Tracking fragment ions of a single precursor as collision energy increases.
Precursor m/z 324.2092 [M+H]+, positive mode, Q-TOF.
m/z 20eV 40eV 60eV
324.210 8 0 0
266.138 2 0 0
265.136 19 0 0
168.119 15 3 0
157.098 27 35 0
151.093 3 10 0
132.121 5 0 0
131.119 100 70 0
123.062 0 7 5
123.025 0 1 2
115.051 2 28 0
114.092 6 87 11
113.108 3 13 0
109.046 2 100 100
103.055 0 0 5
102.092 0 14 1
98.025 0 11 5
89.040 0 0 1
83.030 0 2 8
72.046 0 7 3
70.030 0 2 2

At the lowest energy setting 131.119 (C6H15N2O+) is the base peak; at the highest, 109.046 (C7H6F+) is.
Formula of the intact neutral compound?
C17H26FN3O2
What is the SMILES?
CC(C)NC(=O)CCNC(=O)NCC(C)(C)c1ccccc1F
Identity:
3-({[2-(2-fluorophenyl)-2-methylpropyl]carbamoyl}amino)-N-(propan-2-yl)propanamide
